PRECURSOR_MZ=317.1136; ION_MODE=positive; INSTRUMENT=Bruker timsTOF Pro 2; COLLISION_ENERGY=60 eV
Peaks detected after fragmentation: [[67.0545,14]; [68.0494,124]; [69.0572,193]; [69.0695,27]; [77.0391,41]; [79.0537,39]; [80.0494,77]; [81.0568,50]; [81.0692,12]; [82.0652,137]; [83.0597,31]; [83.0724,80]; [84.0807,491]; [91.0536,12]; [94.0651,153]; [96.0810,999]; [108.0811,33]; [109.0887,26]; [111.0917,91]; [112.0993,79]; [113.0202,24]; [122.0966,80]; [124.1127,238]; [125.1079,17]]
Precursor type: [M+H]+. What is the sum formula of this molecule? C14H18F2N2O2S. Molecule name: 3,5-difluoro-N-(octahydroindolizin-1-yl)benzene-1-sulfonamide. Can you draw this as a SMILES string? O=S(=O)(NC1CCN2CCCCC12)c1cc(F)cc(F)c1.
